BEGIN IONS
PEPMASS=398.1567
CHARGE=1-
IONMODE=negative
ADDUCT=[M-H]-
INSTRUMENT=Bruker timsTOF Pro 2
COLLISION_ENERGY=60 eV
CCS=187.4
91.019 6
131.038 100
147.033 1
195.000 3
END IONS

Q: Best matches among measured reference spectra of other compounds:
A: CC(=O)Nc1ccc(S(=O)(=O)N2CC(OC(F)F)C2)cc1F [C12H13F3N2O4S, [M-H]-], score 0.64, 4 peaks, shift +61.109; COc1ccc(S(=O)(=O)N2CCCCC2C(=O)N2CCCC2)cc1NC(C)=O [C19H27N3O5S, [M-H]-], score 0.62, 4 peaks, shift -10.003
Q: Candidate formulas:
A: C14H25F3N5O3P (-1.8 ppm), C18H26FN3O4S (+2.9 ppm), C18H29ClF3NOS (+7.3 ppm); 103 CHNOPSFCl formulas within 10 ppm
Q: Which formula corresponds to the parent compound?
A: C18H26FN3O4S
Q: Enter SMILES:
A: CC(=O)Nc1cc(S(=O)(=O)N2CCCCC2C2CC(N)CCO2)ccc1F
Q: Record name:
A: N-(5-{[2-(4-aminooxan-2-yl)piperidin-1-yl]sulfonyl}-2-fluorophenyl)acetamide
